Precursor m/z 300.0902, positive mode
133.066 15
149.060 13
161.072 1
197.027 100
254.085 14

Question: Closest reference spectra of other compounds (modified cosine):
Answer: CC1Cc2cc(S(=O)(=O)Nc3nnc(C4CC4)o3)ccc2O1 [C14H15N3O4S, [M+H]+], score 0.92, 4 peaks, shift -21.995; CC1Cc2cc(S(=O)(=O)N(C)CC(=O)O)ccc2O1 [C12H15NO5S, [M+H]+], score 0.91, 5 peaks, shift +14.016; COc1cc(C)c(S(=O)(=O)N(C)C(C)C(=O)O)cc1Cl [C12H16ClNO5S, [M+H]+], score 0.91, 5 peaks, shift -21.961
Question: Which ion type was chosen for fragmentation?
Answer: [M+H]+
Question: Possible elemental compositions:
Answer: C8H16Cl2FN7 (+0.3 ppm), C13H17NO5S (+0.6 ppm), C11H19F2NO2S2 (+1.3 ppm), C10H18FNO6S (-3.2 ppm), C12H20Cl2FNO2 (-8.7 ppm); 40 CHNOPSFCl formulas within 10 ppm
Question: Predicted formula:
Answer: C13H17NO5S
Question: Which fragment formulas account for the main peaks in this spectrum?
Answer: 254.085 C12H16NO3S+, 197.027 C9H9O3S+, 133.066 C9H9O+
Question: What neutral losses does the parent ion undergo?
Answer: CH2O2 (formic acid (or H2O + CO)) to 254.085
Question: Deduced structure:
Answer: c1c(S(=O)(=O)N(C)C(C)C(=O)O)ccc2c1CC(C)O2
Question: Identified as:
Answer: 2-(N-methyl-2-methyl-2,3-dihydro-1-benzofuran-5-sulfonamido)propanoic acid
Question: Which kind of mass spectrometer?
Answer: Bruker timsTOF Pro 2
Question: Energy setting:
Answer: 20 eV
Question: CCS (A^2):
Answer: 163.7
